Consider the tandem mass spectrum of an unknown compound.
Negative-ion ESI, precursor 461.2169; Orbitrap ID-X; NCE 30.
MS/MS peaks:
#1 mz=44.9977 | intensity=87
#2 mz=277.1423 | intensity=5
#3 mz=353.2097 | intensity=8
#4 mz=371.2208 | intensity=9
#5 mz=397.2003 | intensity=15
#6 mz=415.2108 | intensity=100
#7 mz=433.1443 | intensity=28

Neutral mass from [M+HCOO]-: 461.2169 - 44.9982 = 416.2187 Da.
Note: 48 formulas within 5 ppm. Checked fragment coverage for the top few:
C18H33N4O5P -0.4 ppm, 89%
C25H33FO2S +0.4 ppm, 89%
C24H32O6 -2.9 ppm, 89%
Tie-break: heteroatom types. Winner C24H32O6 (-2.9 ppm, RDBE 9); runner-up C18H33N4O5P needs more element kinds.
Working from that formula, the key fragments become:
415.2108 C24H31O6-, loss of formic acid from the adduct (CH2O2)
397.2003 C24H29O5-, loss of CH4O3
371.2208 C23H31O4-, loss of C2H2O4
353.2097 C23H29O3-, loss of C2H4O5
277.1423 C16H21O4-, loss of C9H12O4
Which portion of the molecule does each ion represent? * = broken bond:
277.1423 *C1(C)C(=O)C(O)C2C(CCC3CC(O)CCC32C)C1(*)O
npclassifier: Terpenoids / Steroids
What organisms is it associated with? Bufotes viridis, Bufo gargarizans, Bufo bufo and 3 more
Assigned: Arenobufagin / C24H32O6 / CC12CCC(O)CC1CCC1C2C(O)C(=O)C2(C)C(c3ccc(=O)oc3)CCC12O
